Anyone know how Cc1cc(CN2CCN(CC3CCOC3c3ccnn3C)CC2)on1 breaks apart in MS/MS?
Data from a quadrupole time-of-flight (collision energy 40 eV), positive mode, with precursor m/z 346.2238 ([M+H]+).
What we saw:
68.049 3
70.065 23
82.065 11
83.060 4
85.076 5
95.061 2
96.044 24
97.076 25
98.084 42
109.076 10
110.060 16
111.092 46
123.092 4
125.072 4
125.108 14
137.071 6
151.087 71
153.103 6
153.139 19
194.130 100
Ion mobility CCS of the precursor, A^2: 173.6
